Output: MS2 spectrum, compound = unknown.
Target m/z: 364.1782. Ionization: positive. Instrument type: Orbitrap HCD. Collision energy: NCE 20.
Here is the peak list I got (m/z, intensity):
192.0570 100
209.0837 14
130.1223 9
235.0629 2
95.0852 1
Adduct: [M+H]+
Precursor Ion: C19H27ClN3O2+
Fragments: 209.0837 C11H14ClN2+, 192.0570 C11H11ClN+, 130.1223 C7H16NO+
Formula: C19H26ClN3O2
Rdbe: 8
Groups: alcohol, urea, benzene ring, indole, aryl chloride
Smiles: C(O)C1CCC(NC(=O)NCCc2cn(C)c3cc(Cl)ccc23)CC1
